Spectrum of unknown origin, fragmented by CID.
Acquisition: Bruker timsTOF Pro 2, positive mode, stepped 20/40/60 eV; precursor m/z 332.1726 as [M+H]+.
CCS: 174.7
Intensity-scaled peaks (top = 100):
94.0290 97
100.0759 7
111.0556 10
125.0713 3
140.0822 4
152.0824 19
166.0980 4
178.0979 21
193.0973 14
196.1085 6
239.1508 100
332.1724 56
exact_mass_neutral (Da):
331.1644
Elemental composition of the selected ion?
C16H22N5O3+
Fragmentation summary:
239.1508 C11H19N4O2+; 193.0973 C10H13N2O2+; 178.0979 C9H12N3O+; 152.0824 C7H10N3O+; 94.0290 C5H4NO+
m/z 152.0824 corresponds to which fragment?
C7H10N3O+
Going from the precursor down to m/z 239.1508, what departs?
C5H3NO
Peaks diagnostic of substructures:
100.0759 = methylene-morpholinium
Which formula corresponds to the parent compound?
C16H21N5O3
What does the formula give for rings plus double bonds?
9
Can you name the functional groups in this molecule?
amide; aniline nitrogen; morpholine
Which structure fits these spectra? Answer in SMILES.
CN(CC1CN(C(=O)c2cc[nH]c2)CCO1)c1nccn(C)c1=O
